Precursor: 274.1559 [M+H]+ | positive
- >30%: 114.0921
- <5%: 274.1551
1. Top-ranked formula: C15H19N3O2
2. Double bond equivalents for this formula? 8
3. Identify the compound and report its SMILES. Cc1ccc(-c2noc(CN3CCC(O)CC3)n2)cc1
4. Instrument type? Bruker timsTOF Pro 2
5. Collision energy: 20 eV
